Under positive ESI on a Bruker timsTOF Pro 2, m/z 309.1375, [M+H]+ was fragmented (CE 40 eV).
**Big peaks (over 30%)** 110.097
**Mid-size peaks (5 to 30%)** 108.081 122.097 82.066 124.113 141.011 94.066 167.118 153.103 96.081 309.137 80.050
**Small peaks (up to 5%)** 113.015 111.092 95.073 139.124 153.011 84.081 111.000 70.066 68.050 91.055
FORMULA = C16H21ClN2O2
SMILES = O=C(COc1ccc(Cl)cc1)NCC1CCN(C2CC2)C1
